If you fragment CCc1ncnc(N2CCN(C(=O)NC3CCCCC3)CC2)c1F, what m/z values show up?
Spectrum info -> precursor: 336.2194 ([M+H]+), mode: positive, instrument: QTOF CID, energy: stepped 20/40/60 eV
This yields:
{"mz_values": [113.072,126.060,127.067,141.083,142.079,148.088,153.071,154.078,168.094,211.136,237.116,336.220], "intensity_values": [4,4,4,9,12,3,4,2,41,77,4,100], "ion": ["C5H9N2O+","C6H7FN2+","C6H8FN2+","","C6H9FN3+","","","C7H9FN3+","C8H11FN3+","C10H16FN4+","C11H14FN4O+","C17H27FN5O+"]}
